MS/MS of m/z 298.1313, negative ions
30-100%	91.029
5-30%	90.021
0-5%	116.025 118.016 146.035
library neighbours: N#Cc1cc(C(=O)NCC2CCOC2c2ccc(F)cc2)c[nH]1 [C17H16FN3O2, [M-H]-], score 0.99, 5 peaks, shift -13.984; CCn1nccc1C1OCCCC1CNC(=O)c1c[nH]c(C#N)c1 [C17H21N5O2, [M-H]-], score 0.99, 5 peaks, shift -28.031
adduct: [M-H]-
neutral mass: 299.1382
candidate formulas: C15H17N5O2 (+1.2 ppm), C8H22FN7S2 (+7.9 ppm), C10H23FN3O4P (-8.2 ppm); 24 CHNOPSFCl formulas within 10 ppm
formula: C15H17N5O2
precursor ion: C15H16N5O2-
groups: amide, nitrile, pyrazole
smiles: Cn1nccc1C1OCCC1CNC(=O)c1c[nH]c(C#N)c1
instrument: Bruker timsTOF Pro 2
collision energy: 60 eV
ccs: 175.0
